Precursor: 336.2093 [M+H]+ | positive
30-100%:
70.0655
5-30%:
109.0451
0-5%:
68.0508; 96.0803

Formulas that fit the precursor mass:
C18H29N3OS (-3.3 ppm), C18H26FN3O2 (+3.3 ppm), C13H27ClFN7 (+5.9 ppm), C13H24F3N7 (-7.5 ppm); 21 CHNOPSFCl formulas within 10 ppm
Molecular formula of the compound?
C18H26FN3O2
Assign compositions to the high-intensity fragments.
109.0451 C7H6F+, 70.0655 C4H8N+
Inferred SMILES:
CC(C)NC(=O)N1CCCC1C(=O)NCCCc1cccc(F)c1
Instrument:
Bruker timsTOF Pro 2
Which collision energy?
60 eV
CCS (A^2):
179.4
